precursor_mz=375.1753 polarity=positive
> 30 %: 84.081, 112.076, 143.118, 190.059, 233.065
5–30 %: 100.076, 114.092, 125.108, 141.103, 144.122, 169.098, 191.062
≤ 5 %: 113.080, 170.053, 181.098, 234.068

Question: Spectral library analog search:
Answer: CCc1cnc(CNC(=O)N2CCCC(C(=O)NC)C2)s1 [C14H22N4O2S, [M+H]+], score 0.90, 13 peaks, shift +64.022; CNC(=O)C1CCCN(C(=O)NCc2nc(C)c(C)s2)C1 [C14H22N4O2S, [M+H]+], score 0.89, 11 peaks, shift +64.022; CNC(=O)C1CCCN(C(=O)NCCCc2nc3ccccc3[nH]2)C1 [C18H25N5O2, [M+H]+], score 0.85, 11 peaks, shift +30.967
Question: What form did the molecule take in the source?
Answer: [M+H]+
Question: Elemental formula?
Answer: C15H21F3N6O2
Question: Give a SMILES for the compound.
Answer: C1CCC(C(=O)NC)CN1C(=O)NCCNc1nccc(C(F)(F)F)n1
Question: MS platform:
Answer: Bruker timsTOF Pro 2
Question: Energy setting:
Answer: 40 eV
Question: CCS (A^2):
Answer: 182.0
